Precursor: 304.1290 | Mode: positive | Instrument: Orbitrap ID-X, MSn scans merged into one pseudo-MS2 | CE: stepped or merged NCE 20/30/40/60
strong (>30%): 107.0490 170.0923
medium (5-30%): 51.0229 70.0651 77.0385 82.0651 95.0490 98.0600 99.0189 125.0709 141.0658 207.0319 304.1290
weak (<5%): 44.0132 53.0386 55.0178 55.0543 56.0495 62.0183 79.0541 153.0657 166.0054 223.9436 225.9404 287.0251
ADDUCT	[M+H]+
FORMULA	C15H17N3O4
PRECURSOR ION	C15H18N3O4+
FRAGMENTS	170.0923 C7H12N3O2+, 141.0658 C6H9N2O2+, 107.0490 C7H7O+, 99.0189 C3H3N2O2+, 98.0600 C5H8NO+, 95.0490 C6H7O+, 77.0385 C6H5+, 70.0651 C4H8N+
RDBE	9
SMILES	O=C1NC(=O)C2(CCCN(C(=O)Cc3ccc(O)cc3)C2)N1
